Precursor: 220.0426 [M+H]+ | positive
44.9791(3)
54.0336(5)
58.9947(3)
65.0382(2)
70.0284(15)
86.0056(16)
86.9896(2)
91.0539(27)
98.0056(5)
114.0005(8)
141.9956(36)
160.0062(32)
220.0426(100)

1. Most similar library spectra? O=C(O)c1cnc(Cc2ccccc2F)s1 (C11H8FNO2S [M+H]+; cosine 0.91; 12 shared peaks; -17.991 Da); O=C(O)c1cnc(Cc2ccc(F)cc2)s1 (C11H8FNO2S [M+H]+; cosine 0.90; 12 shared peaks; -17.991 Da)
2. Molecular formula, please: C11H9NO2S
3. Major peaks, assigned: 141.9956 C5H4NO2S+, 114.0005 C4H4NOS+, 98.0056 C4H4NS+, 91.0539 C7H7+, 86.0056 C3H4NS+
4. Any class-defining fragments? 91.0539 = benzyl/tropylium
5. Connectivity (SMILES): O=C(O)c1cnc(Cc2ccccc2)s1
6. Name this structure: 2-benzyl-1,3-thiazole-5-carboxylic acid
7. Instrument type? Orbitrap ID-X
8. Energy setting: NCE 20/45/60 merged
